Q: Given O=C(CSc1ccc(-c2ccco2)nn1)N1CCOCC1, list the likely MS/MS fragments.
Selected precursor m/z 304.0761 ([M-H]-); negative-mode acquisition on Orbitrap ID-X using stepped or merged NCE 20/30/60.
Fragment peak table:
over 30%: 262.0648 [C12H12N3O2S-]; 304.0759 [C14H14N3O3S-]
5 to 30%: 41.9980 [CNO-]; 57.9751 [CNS-]; 70.9829 [C2HNS-]; 145.0285; 191.0819; 261.0566
